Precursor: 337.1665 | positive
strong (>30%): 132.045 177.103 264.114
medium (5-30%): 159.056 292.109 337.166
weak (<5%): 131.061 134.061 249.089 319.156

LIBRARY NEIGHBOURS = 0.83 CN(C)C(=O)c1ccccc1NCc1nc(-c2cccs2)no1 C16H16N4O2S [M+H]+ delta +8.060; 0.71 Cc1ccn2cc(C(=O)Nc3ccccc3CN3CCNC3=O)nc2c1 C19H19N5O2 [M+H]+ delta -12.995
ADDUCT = [M+H]+
FORMULA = C19H20N4O2
FRAGMENTS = 264.114 C16H14N3O+, 177.103 C10H13N2O+, 132.045 C8H6NO+
SMILES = c1c(C)cccc1-c1noc(CNc2ccccc2C(=O)N(C)C)n1
NAME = N,N-dimethyl-2-({[3-(3-methylphenyl)-1,2,4-oxadiazol-5-yl]methyl}amino)benzamide
INSTRUMENT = Bruker timsTOF Pro 2
COLLISION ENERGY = 20 eV
CCS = 179.2
